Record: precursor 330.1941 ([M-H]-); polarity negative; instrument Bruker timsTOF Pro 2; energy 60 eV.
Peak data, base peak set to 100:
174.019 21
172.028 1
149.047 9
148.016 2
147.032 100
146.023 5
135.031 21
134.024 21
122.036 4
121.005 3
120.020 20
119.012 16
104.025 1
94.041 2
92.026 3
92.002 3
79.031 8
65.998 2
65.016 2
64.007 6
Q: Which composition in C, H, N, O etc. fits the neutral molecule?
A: C17H25N5O2
Q: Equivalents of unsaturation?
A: 8
Q: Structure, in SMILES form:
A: CC(C)CC1(CNC(=O)Cn2[nH]cc3c(=O)ncnc2-3)CCCC1
